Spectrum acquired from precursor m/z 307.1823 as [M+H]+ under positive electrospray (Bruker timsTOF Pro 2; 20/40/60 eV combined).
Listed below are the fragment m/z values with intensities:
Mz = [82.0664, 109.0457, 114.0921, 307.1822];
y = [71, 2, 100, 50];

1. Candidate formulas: C17H23FN2O2 (+2.2 ppm), C15H28FO3P (-3.2 ppm), C7H21F3N8O2 (+3.5 ppm), C20H22N2O (+5.9 ppm), C12H23F5N2O (+6.4 ppm); 17 CHNOPSFCl formulas within 10 ppm
2. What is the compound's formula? C17H23FN2O2
3. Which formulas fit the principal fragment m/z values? 114.0921 C6H12NO+, 82.0664 C5H8N+
4. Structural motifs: amide, methoxy, tertiary amine, benzene ring, pyrrolidine, aryl fluoride
5. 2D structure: COC1CC(C(=O)NCC2(c3cccc(F)c3)CC2)N(C)C1
